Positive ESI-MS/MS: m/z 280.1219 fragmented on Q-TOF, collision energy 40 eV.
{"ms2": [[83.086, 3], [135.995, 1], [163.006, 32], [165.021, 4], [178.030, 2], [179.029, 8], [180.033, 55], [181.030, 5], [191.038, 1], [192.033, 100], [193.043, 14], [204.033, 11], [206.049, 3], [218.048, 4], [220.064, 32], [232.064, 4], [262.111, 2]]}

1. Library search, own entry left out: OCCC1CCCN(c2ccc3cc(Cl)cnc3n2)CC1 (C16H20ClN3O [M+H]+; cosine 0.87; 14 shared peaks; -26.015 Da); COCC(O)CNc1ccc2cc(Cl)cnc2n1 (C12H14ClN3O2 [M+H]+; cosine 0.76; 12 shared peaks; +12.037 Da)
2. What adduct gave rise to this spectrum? [M+H]+
3. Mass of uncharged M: 279.1138
4. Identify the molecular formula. C14H18ClN3O
5. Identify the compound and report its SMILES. CC(C)C(C)(O)CNc1ccc2cc(Cl)cnc2n1
